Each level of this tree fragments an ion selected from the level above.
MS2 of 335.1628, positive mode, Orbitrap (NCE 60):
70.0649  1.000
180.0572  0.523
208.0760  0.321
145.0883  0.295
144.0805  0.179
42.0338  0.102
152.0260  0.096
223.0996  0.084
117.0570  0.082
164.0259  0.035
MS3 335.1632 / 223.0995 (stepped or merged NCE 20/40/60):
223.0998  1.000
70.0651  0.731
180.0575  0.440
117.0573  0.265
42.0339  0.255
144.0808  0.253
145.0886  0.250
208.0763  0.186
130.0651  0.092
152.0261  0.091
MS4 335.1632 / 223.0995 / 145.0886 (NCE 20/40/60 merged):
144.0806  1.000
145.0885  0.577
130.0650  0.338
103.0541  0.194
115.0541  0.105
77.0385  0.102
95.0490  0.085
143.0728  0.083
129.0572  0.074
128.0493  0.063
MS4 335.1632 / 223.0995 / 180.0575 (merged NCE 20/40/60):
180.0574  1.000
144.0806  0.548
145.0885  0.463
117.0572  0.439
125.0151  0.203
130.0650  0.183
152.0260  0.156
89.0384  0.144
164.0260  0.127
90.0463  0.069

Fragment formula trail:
C17H24ClN4O+, minus C5H8N2O gives C12H16ClN2+, minus C2H5ClN gives C10H11N+
C17H24ClN4O+, minus C5H8N2O gives C12H16ClN2+, minus C2H5N gives C10H11ClN+
Adduct	[M+H]+
Formula	C17H23ClN4O
Smiles	Cc1ccc(Cl)cc1N1CCN(Cc2nc(C(C)C)no2)CC1
Name	1-(5-chloro-2-methylphenyl)-4-{[3-(propan-2-yl)-1,2,4-oxadiazol-5-yl]methyl}piperazine
